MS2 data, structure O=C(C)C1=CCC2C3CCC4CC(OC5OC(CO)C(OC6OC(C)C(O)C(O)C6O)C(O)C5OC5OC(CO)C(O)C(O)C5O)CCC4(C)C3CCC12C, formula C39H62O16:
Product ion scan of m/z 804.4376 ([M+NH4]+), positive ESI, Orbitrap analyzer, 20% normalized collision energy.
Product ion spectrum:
over 30%: [85.028 [C4H5O2+]; 129.054 [C6H9O3+]; 147.065 [C6H11O4+]; 309.118 [C12H21O9+]; 317.248 [C21H33O2+]]
5 to 30%: [145.049 [C6H9O4+]; 273.097 [C12H17O7+]; 299.237 [C21H31O+]]
